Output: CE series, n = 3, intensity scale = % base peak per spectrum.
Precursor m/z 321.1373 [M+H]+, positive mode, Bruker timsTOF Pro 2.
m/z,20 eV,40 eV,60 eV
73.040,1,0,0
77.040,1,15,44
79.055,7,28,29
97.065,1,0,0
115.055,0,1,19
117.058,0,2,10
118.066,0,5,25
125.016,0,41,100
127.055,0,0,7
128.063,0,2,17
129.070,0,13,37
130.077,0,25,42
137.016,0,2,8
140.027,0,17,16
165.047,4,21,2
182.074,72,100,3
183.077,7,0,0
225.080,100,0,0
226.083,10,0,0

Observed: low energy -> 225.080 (C11H14ClN2O+) base peak; high energy -> 125.016 (C7H6Cl+) base peak.
Q: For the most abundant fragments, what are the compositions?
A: 225.080 C11H14ClN2O+, 182.074 C10H13ClN+, 165.047 C10H10Cl+, 130.077 C10H10+, 129.070 C10H9+, 128.063 C10H8+, 125.016 C7H6Cl+, 118.066 C8H8N+
Q: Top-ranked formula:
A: C17H21ClN2O2
Q: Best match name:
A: 3-{[1-(2-chlorophenyl)cyclopropyl]methyl}-1-[(1S,4R)-4-(hydroxymethyl)cyclopent-2-en-1-yl]urea
Q: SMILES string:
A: O=C(NCC1(c2ccccc2Cl)CC1)NC1C=CC(CO)C1
